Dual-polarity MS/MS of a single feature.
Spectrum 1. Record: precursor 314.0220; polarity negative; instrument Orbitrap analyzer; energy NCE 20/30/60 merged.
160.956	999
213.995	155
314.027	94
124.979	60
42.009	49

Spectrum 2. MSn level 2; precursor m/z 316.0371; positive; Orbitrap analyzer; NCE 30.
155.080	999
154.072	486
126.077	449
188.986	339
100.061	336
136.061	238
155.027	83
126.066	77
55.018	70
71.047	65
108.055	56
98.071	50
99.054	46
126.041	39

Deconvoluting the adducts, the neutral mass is 315.0293 from 314.0220 as [M-H]-; 315.0298 from 316.0371 as [M+H]+.
What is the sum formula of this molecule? C11H11Cl2N5O2. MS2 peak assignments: from the [M+H]+ precursor, 188.986 C8H7Cl2O+, 155.080 C5H9N5O+, 154.072 C5H8N5O+, 126.077 C4H8N5+, 100.061 C2H6N5+. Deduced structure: Clc1ccc(OC(C)C(=O)Nc2nnn(C)n2)c(Cl)c1.
